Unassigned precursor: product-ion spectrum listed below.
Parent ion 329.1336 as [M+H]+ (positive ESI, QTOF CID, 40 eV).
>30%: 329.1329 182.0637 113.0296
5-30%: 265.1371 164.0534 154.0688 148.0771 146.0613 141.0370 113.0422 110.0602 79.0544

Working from [M+H]+: M = 329.1336 - 1.0073 = 328.1263 Da.
Accurate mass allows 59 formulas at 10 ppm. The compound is C15H21FN2O3S (+1.9 ppm, 6 rings plus double bonds).
Observed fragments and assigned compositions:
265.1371 C14H21N2OS+, loss of CHFO2
182.0637 C9H12NOS+, loss of C6H10FNO2
154.0688 C8H12NS+, loss of C7H10FNO3
146.0613 C6H9FNO2+, loss of C9H13NOS
113.0296 C5H7NS+, loss of C10H15FNO3
Assign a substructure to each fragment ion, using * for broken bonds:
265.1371 *CC1(*)CCN(C(=O)c2sc(C)nc2CC(C)C)C1
182.0637 *C(=O)c1sc(C)nc1CC(C)C
154.0688 *c1sc(C)nc1CC(C)C
146.0613 *N1CCC(CF)(C(=O)O)C1
Assigned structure Cc1nc(CC(C)C)c(C(=O)N2CCC(CF)(C(=O)O)C2)s1; molecular formula C15H21FN2O3S.
